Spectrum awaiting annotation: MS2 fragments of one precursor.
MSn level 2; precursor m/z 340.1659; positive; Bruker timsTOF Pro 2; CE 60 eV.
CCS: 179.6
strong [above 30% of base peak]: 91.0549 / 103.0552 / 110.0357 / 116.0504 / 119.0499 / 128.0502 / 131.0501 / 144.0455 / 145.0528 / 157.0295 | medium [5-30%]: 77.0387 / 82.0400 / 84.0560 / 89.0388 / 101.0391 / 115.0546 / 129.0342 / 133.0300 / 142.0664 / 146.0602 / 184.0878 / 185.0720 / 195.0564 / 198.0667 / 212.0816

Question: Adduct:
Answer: [M+H]+
Question: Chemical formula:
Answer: C19H21N3O3
Question: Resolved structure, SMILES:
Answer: O=C1OC(C(=O)Nc2ccnn2C2CCCCC2)Cc2ccccc21
